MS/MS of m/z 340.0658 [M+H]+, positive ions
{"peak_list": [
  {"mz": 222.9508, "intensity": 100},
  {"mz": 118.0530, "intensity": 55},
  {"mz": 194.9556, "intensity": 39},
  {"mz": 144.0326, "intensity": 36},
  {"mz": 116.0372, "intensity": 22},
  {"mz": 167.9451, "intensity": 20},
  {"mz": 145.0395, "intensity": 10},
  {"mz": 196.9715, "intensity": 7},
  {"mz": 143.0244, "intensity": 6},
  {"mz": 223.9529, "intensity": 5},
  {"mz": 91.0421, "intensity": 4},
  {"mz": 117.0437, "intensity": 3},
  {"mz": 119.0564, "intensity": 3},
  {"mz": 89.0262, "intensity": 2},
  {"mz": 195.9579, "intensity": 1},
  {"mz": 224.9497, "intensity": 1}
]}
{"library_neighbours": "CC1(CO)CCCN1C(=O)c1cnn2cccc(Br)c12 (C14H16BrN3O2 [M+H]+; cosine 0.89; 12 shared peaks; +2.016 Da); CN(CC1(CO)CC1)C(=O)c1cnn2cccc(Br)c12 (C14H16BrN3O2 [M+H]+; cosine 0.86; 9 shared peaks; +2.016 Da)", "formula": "C14H18BrN3O2", "fragments": "222.9508 C8H4BrN2O+, 194.9556 C7H4BrN2+, 144.0326 C8H4N2O+, 118.0530 C7H6N2+, 116.0372 C7H4N2+", "smiles": "CCCC(C)(CO)NC(=O)c1c[nH]c2ncc(Br)cc12", "instrument": "Bruker timsTOF Pro 2", "collision_energy": "60 eV", "ccs": "171.4"}
